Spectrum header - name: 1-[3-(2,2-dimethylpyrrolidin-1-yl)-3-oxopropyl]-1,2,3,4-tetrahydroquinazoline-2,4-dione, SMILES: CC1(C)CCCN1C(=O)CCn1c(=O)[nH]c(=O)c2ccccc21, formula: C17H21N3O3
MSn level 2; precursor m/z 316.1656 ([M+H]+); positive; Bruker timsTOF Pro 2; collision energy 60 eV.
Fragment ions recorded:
above 30% of base peak: 132.045 | 5-30%: 77.040 [C6H5+] 104.050 [C7H6N+] 105.035 [C7H5O+] 146.024 [C8H4NO2+] 163.051 [C8H7N2O2+] | below 5%: 146.061
CCS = 176.3
